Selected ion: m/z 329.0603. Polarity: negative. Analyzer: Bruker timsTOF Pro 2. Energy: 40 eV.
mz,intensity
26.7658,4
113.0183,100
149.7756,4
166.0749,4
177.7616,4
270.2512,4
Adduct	[M-H]-
Formula	C16H14N2O4S
Fragments	113.0183 C4H5N2S-
Smiles	Cc1c(C(=O)NCc2nc(C(=O)O)cs2)oc2c(C)cccc12
